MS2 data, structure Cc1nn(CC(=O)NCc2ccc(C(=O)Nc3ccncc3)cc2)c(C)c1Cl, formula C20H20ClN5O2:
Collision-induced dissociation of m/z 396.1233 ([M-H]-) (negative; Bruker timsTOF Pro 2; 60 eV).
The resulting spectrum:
mz:93.046 ab:28 | mz:94.030 ab:8 | mz:104.050 ab:16 | mz:107.061 ab:5
mz:119.025 ab:75 | mz:128.013 ab:20 | mz:129.023 ab:100 | mz:133.041 ab:24
mz:143.038 ab:10 | mz:186.043 ab:13 | mz:196.062 ab:8 | mz:197.072 ab:33
mz:209.071 ab:11 | mz:210.080 ab:79 | mz:224.083 ab:45 | mz:252.078 ab:15
